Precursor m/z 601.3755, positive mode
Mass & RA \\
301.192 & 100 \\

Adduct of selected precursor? [2M+H]+. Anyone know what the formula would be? C18H24N2O2. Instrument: Bruker timsTOF Pro 2. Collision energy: 20 eV. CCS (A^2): 242.1.
